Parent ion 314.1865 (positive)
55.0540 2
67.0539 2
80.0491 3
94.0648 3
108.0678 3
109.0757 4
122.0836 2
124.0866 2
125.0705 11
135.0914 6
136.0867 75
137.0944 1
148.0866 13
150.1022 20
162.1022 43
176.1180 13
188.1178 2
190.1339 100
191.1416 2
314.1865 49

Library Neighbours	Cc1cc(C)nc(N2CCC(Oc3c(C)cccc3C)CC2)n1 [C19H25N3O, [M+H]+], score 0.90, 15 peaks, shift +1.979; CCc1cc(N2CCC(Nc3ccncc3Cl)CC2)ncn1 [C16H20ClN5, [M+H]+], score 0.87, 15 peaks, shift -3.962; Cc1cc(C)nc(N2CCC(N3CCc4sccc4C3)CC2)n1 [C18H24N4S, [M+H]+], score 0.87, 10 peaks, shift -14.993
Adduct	[M+H]+
Neutral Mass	313.1790
Formula	C18H23N3O2
Fragments	190.1339 C11H16N3+; 162.1022 C9H12N3+; 136.0867 C7H10N3+
Rdbe	9
Smiles	C1CC(Oc2ccc(OC)cc2)CCN1c1ncc(C)c(C)n1
Instrument	Orbitrap ID-X
Collision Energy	merged NCE 20/30/60
